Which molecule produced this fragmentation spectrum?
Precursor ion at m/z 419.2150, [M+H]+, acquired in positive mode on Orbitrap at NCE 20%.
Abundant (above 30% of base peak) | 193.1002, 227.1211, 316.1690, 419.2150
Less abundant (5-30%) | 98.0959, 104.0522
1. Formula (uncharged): C18H34N4O3S2
2. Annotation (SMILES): CS(=O)(=O)NCC1CCCCN1C(=O)NCC1(N2CCSCC2)CCCC1
